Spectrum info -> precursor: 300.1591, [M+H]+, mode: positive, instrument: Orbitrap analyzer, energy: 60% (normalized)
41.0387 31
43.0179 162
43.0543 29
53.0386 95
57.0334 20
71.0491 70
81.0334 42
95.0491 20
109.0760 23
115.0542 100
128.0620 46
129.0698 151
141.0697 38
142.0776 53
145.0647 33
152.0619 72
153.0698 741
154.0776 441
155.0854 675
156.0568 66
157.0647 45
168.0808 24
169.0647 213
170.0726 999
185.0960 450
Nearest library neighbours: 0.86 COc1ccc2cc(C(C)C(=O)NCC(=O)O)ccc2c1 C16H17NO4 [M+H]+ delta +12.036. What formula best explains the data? C18H21NO3. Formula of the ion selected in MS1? C18H22NO3+. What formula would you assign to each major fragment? 185.0960 C13H13O+, 170.0726 C12H10O+, 169.0647 C12H9O+, 155.0854 C12H11+, 154.0776 C12H10+, 153.0698 C12H9+, 129.0698 C10H9+, 43.0179 C2H3O+. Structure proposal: COc1ccc2ccccc2c1CCNC(=O)C1CC(O)C1.
